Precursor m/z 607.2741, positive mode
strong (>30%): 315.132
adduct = [2M+Na]+
neutral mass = 292.1423
formula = C15H20N2O4
rdbe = 7
instrument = Bruker timsTOF Pro 2
collision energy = 40 eV
ccs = 227.2
